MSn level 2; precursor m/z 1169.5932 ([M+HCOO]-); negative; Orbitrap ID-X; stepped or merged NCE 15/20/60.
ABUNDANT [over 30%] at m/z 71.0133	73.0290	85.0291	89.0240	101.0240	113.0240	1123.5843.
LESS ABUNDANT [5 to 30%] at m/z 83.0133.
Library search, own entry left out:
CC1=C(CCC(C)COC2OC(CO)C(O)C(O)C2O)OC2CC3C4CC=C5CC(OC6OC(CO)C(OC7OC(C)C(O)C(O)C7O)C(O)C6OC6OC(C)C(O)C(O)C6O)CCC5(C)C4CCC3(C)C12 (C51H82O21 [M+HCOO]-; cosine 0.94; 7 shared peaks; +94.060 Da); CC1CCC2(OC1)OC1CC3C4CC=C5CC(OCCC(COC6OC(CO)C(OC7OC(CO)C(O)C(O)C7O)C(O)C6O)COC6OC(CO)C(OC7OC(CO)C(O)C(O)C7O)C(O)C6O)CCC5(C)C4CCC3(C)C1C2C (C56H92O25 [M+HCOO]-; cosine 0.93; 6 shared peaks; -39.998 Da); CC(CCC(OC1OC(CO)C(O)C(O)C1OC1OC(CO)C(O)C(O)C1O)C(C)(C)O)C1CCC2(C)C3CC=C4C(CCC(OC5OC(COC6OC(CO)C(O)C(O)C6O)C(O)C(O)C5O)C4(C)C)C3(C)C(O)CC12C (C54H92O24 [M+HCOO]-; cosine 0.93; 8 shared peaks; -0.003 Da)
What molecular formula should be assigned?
C54H92O24
Any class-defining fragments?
113.0240 = hexuronic-acid or hexose ring fragment
Compound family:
Steroidal glycosides
Assign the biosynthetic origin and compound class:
Terpenoids / Triterpenoids / Cucurbitane triterpenoids
Proposed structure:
CC(CCC(OC1OC(COC2OC(CO)C(O)C(O)C2O)C(O)C(O)C1O)C(C)(C)O)C1CCC2(C)C3CC=C4C(CCC(OC5OC(COC6OC(CO)C(O)C(O)C6O)C(O)C(O)C5O)C4(C)C)C3(C)C(O)CC12C
Proposed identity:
Mogroside IV-A
